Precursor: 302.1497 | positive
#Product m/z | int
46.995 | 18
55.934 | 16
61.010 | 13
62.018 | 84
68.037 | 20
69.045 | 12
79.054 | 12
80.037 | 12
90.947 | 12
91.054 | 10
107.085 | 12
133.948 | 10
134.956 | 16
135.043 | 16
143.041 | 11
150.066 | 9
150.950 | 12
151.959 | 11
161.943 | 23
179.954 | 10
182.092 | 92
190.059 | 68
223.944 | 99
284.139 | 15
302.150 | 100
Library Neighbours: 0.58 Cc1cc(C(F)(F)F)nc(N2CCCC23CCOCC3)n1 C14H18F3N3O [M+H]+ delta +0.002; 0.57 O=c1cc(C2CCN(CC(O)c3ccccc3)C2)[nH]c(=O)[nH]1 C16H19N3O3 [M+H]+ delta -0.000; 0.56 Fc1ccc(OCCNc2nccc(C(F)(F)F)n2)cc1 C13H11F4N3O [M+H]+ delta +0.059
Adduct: [M+H]+
Neutral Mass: 301.1426
Formula: C16H19N3O3
Fragments: 284.139 C16H18N3O2+; 135.043 C6H5N3O+; 68.037 C3H4N2+
Groups: amide; furan; pyrazole
Smiles: O=C(c1cc(-c2ccoc2)n[nH]1)N1CC(C2CCOCC2)C1
Instrument: Orbitrap ID-X, MSn scans merged into one pseudo-MS2
Collision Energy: merged NCE 20/30/40/60
